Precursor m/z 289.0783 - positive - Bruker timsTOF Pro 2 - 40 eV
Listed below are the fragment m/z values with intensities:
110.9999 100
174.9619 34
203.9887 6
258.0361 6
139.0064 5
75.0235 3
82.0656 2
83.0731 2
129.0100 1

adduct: [M+H]+
formula: C12H17ClN2O2S
groups: secondary amine, sulfonamide, benzene ring, piperidine, aryl chloride
smiles: CNC1CCCN(S(=O)(=O)c2cccc(Cl)c2)C1
